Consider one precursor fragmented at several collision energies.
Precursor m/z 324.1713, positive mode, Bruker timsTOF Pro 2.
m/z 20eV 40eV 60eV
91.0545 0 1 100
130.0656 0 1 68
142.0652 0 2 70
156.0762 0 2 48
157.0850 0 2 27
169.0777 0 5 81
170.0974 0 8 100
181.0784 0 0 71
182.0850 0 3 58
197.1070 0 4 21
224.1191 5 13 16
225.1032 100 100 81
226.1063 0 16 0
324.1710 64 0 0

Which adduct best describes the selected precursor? [M+H]+. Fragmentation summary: 225.1032 C14H13N2O+, 224.1191 C14H14N3+, 197.1070 C13H13N2+, 182.0850 C12H10N2+, 181.0784 C12H9N2+, 169.0777 C11H9N2+, 91.0545 C7H7+. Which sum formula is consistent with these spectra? C19H21N3O2. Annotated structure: Cc1ccccc1-n1nc(C(=O)N2C3COCC2C3)c2c1CCC2. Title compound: 6-[1-(2-methylphenyl)-1H,4H,5H,6H-cyclopenta[c]pyrazole-3-carbonyl]-3-oxa-6-azabicyclo[3.1.1]heptane.
